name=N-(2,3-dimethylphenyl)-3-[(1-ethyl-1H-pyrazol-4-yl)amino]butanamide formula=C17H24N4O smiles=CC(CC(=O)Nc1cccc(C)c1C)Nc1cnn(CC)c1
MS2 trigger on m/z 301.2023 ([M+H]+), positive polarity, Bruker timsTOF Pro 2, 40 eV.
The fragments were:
mass_to_charge <- c(138.1035, 110.0721, 122.0971, 83.0607, 164.1077, 109.0768, 121.0766, 107.0733, 109.0635, 111.0923, 105.0710)
relInt <- c(100, 25, 18, 10, 8, 4, 4, 4, 3, 2, 2)
label <- c("C7H12N3+", "C5H8N3+", "C8H12N+", "C4H7N2+", "C10H14NO+", "C6H9N2+", "C7H9N2+", "C7H9N+", NA, NA, "C8H9+")
